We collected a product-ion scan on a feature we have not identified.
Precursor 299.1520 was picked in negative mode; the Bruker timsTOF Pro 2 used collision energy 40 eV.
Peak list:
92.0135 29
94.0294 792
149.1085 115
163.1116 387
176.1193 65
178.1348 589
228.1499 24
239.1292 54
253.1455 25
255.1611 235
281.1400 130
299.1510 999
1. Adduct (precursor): [M-H]-
2. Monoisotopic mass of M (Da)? 300.1586
3. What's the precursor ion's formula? C16H19N4O2-
4. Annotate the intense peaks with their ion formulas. 281.1400 C16H17N4O-; 255.1611 C15H19N4-; 239.1292 C14H15N4-; 178.1348 C10H16N3-; 176.1193 C10H14N3-; 149.1085 C9H13N2-; 94.0294 C5H4NO-
5. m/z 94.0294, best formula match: C5H4NO-
6. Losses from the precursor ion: H2O (water) to 281.1400
7. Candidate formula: C16H20N4O2
8. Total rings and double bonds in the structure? 9
9. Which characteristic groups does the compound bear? amide; phenol; pyridine; pyrazole
10. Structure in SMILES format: Cn1nc(C2CCCCC2)cc1NC(=O)c1cccnc1O
